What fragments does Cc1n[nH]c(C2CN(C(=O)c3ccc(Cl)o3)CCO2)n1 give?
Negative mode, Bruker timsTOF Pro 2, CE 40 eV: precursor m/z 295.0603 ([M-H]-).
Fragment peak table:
95.048 5
96.057 23
100.980 10
108.057 9
121.053 3
122.060 9
124.051 4
137.083 34
149.082 4
167.094 100
Collision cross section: 166.6
